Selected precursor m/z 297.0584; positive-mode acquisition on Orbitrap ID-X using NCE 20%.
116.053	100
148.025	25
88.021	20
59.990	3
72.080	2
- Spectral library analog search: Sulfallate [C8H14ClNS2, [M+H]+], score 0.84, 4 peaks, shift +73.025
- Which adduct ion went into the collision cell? [M+H]+
- What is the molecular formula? C10H20N2S4
- Identify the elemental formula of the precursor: C10H21N2S4+
- Which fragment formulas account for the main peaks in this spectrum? 148.025 C5H10NS2+, 116.053 C5H10NS+, 88.021 C3H6NS+
- Identify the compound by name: disulfiram
- Report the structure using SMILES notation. CCN(CC)C(=S)SSC(=S)N(CC)CC
